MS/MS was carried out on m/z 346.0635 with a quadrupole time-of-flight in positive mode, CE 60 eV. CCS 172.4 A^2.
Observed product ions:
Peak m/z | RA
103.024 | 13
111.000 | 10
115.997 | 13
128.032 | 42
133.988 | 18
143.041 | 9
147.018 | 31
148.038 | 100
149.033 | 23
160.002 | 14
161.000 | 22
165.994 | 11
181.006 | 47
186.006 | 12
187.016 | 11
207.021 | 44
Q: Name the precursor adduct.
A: [M+H]+
Q: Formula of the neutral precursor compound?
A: C14H11F4N3OS
Q: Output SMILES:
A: CC(Sc1nccc(C(F)(F)F)n1)C(=O)Nc1ccccc1F
